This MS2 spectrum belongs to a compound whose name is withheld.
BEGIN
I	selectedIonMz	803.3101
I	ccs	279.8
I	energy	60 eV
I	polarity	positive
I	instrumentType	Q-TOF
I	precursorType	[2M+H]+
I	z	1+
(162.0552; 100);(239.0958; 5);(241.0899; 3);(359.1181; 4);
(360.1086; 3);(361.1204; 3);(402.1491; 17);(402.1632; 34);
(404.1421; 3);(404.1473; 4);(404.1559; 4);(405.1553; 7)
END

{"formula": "C21H24ClN3O3", "smiles": "CC(=O)Nc1cccc(C(=O)N2CCN(CCOc3ccc(Cl)cc3)CC2)c1"}
